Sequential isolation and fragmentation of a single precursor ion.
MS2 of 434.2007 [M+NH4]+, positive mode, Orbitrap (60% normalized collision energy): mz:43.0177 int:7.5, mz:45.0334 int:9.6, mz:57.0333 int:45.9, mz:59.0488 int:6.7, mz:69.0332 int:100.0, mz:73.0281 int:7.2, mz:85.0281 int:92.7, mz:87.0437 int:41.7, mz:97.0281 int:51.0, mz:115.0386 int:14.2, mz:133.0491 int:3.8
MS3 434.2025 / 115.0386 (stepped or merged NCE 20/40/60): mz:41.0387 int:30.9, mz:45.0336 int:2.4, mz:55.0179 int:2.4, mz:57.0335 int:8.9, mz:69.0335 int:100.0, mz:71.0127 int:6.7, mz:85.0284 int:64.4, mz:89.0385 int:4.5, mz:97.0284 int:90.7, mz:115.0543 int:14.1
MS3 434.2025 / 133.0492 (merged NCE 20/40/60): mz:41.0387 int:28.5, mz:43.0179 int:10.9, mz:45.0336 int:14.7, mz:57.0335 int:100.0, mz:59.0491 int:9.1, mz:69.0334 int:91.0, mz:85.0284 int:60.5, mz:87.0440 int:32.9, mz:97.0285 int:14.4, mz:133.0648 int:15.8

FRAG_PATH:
C19H32NO10+, minus C14H25NO7 gives C5H7O3+
C19H32NO10+, minus C14H23NO6 gives C5H9O4+
Formula	C19H28O10
Class	Carbohydrates and carbohydrate conjugates
Smiles	OCC1(O)COC(OCC2OC(OCCc3ccccc3)C(O)C(O)C2O)C1O
Name	Icariside D1
